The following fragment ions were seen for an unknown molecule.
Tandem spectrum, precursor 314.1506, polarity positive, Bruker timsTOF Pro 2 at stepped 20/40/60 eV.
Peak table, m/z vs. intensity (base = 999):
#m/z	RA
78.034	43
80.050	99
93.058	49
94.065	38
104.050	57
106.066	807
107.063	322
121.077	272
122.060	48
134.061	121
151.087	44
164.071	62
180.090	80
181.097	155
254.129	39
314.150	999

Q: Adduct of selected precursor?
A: [M+H]+
Q: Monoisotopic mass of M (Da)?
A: 313.1426
Q: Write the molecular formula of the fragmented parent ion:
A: C17H20N3O3+
Q: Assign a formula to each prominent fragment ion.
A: 121.077 C7H9N2+, 107.063 C6H7N2+, 106.066 C7H8N+
Q: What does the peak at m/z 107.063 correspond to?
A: C6H7N2+
Q: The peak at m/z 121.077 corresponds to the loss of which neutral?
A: C10H11NO3
Q: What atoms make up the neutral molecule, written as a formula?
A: C17H19N3O3
Q: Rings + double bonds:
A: 10
Q: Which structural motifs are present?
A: ester, amide, methoxy, pyridine
Q: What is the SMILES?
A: COC(=O)CC(NC(=O)CCc1ccncc1)c1ccncc1
